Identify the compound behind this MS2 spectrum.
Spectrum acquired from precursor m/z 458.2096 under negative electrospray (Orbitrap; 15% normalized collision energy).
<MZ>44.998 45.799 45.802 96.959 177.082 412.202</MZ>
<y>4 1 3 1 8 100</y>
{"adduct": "[M+HCOO]-", "neutral_mass": "413.2115", "formula": "C23H28FN3O3", "groups": "methoxy; urea; benzene ring; indole; aryl fluoride", "smiles": "CC(C)C(NC(=O)NCCc1c[nH]c2ccc(F)cc12)c1ccc(OC)c(OC)c1"}
